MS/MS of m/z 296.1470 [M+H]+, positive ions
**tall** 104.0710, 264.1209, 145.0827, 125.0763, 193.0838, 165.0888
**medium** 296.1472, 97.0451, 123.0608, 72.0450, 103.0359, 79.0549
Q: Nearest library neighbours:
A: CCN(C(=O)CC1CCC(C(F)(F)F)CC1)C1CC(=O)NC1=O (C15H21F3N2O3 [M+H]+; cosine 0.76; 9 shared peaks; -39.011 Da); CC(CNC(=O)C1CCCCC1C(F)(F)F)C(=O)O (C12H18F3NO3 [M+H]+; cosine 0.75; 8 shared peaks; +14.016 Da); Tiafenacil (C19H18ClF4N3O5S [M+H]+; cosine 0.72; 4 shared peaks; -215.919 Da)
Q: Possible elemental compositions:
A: C13H20F3NO3 (+0.7 ppm), C9H22N5O4P (-4.1 ppm), C16H19F2NO2 (+4.5 ppm), C10H22ClN5O3 (-4.7 ppm); 22 CHNOPSFCl formulas within 10 ppm
Q: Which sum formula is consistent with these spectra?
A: C13H20F3NO3
Q: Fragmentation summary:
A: 264.1209 C12H17F3NO2+; 145.0827 C8H11F2+; 104.0710 C4H10NO2+
Q: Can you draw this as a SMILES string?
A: COC(=O)CCNC(=O)CC1CCC(C(F)(F)F)CC1
Q: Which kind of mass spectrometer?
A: Bruker timsTOF Pro 2
Q: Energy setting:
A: stepped 20/40/60 eV
Q: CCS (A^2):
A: 164.3
